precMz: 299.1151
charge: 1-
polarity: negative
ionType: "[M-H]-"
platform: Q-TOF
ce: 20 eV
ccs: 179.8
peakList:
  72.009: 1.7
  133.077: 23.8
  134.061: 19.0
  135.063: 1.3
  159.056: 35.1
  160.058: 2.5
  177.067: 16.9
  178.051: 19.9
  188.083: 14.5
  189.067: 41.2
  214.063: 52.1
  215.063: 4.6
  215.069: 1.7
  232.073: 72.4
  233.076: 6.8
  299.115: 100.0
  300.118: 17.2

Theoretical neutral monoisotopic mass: 300.1222. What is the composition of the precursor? C15H15N4O3-. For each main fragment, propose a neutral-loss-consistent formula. 189.067 C10H9N2O2-, 177.067 C9H9N2O2-, 159.056 C9H7N2O-, 134.061 C8H8NO-, 133.077 C8H9N2-. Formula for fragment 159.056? C9H7N2O-. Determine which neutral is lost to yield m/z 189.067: C5H6N2O. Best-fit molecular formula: C15H16N4O3. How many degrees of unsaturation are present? 10. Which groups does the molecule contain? amide, pyridine. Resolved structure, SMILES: c12[nH]c(=O)c(C(=O)NCc3nc(C4CC4)no3)cc1CCC2.
